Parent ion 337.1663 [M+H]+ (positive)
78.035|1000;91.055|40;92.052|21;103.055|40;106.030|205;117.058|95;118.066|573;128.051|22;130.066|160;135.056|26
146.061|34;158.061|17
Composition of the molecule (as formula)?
C19H20N4O2
What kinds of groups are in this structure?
amide; lactam; pyridine
Which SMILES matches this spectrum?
O=C(NCC1CC(=O)N(C2CC2)C1c1cccnc1)c1ccccn1
Instrument:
Bruker timsTOF Pro 2
Collision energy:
60 eV
CCS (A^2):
184.9
